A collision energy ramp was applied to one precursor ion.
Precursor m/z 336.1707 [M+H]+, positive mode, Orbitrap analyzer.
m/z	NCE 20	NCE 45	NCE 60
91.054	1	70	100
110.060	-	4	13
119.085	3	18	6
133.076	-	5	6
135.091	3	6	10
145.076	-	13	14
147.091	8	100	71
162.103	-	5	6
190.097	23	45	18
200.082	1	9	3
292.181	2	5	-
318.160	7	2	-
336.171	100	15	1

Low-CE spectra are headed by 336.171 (C20H22N3O2+); high-CE spectra are headed by 91.054 (C7H7+).
Label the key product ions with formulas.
190.097 C10H12N3O+; 147.091 C9H11N2+; 145.076 C9H9N2+; 119.085 C9H11+; 91.054 C7H7+
Give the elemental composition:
C20H21N3O2
Best-matching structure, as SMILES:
CCC(C(=O)Nc1c(C)nc2ccc(C)cn2c1=O)c1ccccc1
